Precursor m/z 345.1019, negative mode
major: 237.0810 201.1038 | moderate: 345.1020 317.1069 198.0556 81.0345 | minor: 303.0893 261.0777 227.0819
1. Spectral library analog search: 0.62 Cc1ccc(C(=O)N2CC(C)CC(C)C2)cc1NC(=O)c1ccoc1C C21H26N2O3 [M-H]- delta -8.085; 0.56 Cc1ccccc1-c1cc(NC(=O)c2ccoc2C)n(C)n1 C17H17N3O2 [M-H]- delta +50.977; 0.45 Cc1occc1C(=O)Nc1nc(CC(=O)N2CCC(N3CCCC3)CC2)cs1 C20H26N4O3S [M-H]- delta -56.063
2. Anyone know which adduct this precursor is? [M-H]-
3. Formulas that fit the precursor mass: C18H19ClN2O3 (+2.2 ppm), C11H21F2N2O6P (-3.9 ppm), C13H19FN4O4S (-5.6 ppm), C14H25Cl2FO4 (-6.4 ppm), C10H20F2N4O5S (-8.9 ppm); 92 CHNOPSFCl formulas within 10 ppm
4. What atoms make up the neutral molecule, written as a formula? C18H19ClN2O3
5. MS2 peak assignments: 317.1069 C17H18ClN2O2-; 237.0810 C12H14ClN2O-; 201.1038 C12H13N2O-; 198.0556 C12H8NO2-; 81.0345 C5H5O-
6. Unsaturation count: 10
7. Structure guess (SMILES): Cc1occc1C(=O)Nc1ccc(C(=O)N2CCCCC2)c(Cl)c1
8. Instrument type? Bruker timsTOF Pro 2
9. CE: 40 eV
10. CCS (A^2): 188.3
